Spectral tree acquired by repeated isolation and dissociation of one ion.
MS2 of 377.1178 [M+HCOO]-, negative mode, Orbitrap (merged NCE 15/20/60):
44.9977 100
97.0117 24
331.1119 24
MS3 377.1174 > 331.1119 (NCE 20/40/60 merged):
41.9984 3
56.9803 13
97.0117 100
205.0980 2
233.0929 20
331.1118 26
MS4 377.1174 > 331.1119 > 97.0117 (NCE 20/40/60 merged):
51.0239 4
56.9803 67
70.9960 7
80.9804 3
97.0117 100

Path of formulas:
C18H21N2O5S- -(CH2O2)-> C17H19N2O3S- -(C12H14N2O3)-> C5H5S-
1. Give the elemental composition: C17H20N2O3S
2. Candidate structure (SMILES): Cc1csc(C(=O)NCC2CCN(C(=O)c3ccoc3)CC2)c1
